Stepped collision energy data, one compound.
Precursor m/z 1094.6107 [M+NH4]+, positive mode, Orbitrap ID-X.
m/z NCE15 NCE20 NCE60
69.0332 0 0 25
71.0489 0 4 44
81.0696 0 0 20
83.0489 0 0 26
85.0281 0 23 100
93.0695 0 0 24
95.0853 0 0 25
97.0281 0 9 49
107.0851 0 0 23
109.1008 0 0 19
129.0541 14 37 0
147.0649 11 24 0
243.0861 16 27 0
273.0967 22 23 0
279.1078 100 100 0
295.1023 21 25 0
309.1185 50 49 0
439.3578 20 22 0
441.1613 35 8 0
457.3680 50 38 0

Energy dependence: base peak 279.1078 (C11H19O8+) at low CE -> 85.0281 (C4H5O2+) at high CE.
FORMULA: C53H88O22
CLASS: Lipids and lipid-like molecules > Prenol lipids > Triterpenoids
SMILES: CC1OC(OC2C(OC3COC(OC4CCC5(C)C(CCC6(C)C5CCC57OCC8(CCC(C)(CO)CC85)C(O)CC67C)C4(C)C)C(OC4OC(CO)C(O)C(O)C4O)C3O)OC(CO)C(O)C2O)C(O)C(O)C1O
NAME: ardisicrenoside A
MAIN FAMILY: Primulaceae
